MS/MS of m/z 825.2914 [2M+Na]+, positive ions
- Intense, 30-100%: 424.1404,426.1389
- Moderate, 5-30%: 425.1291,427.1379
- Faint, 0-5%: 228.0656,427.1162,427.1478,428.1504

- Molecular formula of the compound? C21H24ClN3O3
- Which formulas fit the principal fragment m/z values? 228.0656 C13H10NO3+
- Identified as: N-{1-[4-(3-chlorophenyl)piperazin-1-yl]-1-oxopropan-2-yl}-2-phenoxyacetamide
- Report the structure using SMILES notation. O=C(COc1ccccc1)NC(C)C(=O)N1CCN(c2cccc(Cl)c2)CC1
- Instrument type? Bruker timsTOF Pro 2
- Collision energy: 60 eV
- CCS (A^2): 278.9
